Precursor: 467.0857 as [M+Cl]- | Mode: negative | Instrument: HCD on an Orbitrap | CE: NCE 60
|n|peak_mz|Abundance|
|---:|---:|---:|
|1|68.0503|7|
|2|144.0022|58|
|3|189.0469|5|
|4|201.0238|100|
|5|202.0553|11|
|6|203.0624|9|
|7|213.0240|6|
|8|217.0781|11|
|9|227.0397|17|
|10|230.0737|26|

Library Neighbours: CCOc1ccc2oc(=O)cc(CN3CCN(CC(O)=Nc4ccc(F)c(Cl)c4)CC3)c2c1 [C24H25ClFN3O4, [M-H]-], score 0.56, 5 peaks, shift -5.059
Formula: C21H19ClF2N4O2
Fragments: 230.0737 C12H9FN3O-; 217.0781 C12H10FN2O-; 203.0624 C11H8FN2O-; 201.0238 C8H7ClFN2O-; 144.0022 C6H4ClFN-
Smiles: O=C(CN1CCC2(CC1)N=C(c1cccc(F)c1)C(=O)N2)Nc1ccc(F)c(Cl)c1
